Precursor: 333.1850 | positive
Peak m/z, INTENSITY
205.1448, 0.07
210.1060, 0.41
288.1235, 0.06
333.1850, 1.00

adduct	[M+H]+
neutral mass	332.1783
formula	C16H24N6S
fragments	210.1060 C10H16N3S+; 205.1448 C11H17N4+
rdbe	8
smiles	Cc1cnc(N(C)C2CCCN(c3nc(C(C)C)ns3)C2)nc1
name	N,5-dimethyl-N-{1-[3-(propan-2-yl)-1,2,4-thiadiazol-5-yl]piperidin-3-yl}pyrimidin-2-amine
instrument	Orbitrap ID-X
collision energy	20% (normalized)
